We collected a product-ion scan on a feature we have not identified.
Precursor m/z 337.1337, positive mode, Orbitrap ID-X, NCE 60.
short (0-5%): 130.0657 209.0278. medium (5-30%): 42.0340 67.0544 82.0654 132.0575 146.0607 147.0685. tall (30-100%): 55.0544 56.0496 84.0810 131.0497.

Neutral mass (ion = [M+H]+): 337.1337 - 1.0073 = 336.1264 Da.
Mass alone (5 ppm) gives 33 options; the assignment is C15H20N4O3S, error +2.4 ppm, RDBE 8.
Interpreting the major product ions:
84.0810 C5H10N+, loss of C10H11N3O3S; tetrahydropyridinium (piperidine type)
82.0654 C5H8N+, loss of C10H13N3O3S
56.0496 C3H6N+, loss of C12H15N3O3S
55.0544 C4H7+, loss of C11H14N4O3S
42.0340 C2H4N+, loss of C13H17N3O3S
Explained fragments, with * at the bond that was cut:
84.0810 *C1CCNCC1
82.0654 *C1CCNCC1
We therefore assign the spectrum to CS(=O)(=O)c1cccc(OCc2cn(C3CCNCC3)nn2)c1, a compound of formula C15H20N4O3S.
